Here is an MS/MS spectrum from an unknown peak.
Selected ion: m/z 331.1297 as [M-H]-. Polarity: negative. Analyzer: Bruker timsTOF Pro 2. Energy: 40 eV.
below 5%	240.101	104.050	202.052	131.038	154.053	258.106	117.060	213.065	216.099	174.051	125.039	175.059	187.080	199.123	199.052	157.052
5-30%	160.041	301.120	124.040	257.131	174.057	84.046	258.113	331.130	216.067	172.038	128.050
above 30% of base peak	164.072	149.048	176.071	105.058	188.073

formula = C17H20N2O5
groups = ester, amide, lactam, methoxy, benzene ring
smiles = COC(=O)c1ccc2c(c1)CCC(NC(=O)C1(C)COC1)C(=O)N2
